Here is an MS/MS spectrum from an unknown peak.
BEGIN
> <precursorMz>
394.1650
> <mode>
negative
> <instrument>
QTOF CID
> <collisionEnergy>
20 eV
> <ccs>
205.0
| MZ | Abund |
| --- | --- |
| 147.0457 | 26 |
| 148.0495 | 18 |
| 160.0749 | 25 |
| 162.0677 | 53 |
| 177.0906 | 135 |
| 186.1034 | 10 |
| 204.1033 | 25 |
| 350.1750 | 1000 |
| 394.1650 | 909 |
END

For [M-H]- the neutral molecule weighs 394.1650 + 1.0073 = 395.1723.
Of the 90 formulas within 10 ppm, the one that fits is C23H25NO5 (-2.5 ppm, RDBE 12).
The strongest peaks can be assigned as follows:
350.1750 C22H24NO3-, loss of carbon dioxide (CO2)
177.0906 C11H13O2-, loss of C12H11NO3
162.0677 C10H10O2-, loss of C13H14NO3
Confirmed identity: 2-[2-(2,3-dihydro-1H-indene-5-carbonyl)-6,7-dimethoxy-1,2,3,4-tetrahydroisoquinolin-1-yl]acetic acid, C23H25NO5, COc1cc2c(cc1OC)C(CC(=O)O)N(C(=O)c1ccc3c(c1)CCC3)CC2
